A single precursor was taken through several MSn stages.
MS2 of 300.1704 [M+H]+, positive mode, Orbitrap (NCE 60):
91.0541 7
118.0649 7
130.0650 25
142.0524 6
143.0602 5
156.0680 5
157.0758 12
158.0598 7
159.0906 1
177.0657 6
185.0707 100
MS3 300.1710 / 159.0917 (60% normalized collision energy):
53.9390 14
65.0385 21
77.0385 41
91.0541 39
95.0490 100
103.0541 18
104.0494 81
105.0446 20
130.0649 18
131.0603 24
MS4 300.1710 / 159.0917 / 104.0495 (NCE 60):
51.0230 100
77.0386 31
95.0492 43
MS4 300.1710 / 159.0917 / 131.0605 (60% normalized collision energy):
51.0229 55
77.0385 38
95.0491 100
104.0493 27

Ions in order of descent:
C17H22N3O2+, minus C7H11NO2 gives C10H11N2+, minus C3H5N gives C7H6N+
C17H22N3O2+, minus C7H11NO2 gives C10H11N2+, minus C2H4 gives C8H7N2+
Which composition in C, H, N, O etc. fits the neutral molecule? C17H21N3O2. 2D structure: Cc1ccccc1-n1cc(C(=O)NCC2CCCOC2)cn1.
